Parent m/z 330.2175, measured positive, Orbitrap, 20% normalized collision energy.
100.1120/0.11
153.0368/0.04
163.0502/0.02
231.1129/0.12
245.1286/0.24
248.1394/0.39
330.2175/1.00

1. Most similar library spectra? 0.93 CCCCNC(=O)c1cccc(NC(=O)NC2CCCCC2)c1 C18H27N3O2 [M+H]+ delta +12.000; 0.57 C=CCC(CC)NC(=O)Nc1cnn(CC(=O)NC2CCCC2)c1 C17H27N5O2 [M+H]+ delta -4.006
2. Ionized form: [M+H]+
3. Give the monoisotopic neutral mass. 329.2103
4. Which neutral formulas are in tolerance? C19H27N3O2 (-0.3 ppm), C14H28ClN7 (+2.3 ppm), C14H30F3N3S (-3.1 ppm); 11 CHNOPSFCl formulas within 5 ppm
5. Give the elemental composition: C19H27N3O2
6. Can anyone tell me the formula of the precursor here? C19H28N3O2+
7. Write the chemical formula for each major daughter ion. 248.1394 C13H18N3O2+, 245.1286 C14H17N2O2+, 231.1129 C13H15N2O2+
8. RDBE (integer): 8
9. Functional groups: amide; urea; benzene ring; piperidine
10. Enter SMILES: O=C(Nc1cccc(C(=O)N2CCCCC2)c1)NC1CCCCC1
11. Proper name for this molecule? N-cyclohexyl-N'-[3-(1-piperidinylcarbonyl)phenyl]urea
